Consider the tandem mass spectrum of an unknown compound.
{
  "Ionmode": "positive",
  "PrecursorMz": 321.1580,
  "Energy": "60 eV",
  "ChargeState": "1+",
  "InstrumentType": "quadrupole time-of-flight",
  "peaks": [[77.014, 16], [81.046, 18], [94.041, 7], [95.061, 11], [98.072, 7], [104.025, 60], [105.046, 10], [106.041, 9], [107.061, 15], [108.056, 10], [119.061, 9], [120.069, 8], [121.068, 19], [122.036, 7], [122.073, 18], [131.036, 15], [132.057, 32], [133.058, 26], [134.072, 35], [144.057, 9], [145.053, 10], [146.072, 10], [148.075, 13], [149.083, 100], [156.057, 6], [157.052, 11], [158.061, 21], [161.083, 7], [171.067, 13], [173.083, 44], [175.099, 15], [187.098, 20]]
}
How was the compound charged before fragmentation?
[M+H]+
What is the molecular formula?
C16H16N8
Propose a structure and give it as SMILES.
Cc1cn2nc(NC3CCN(c4cnc(C#N)cn4)C3)ccc2n1
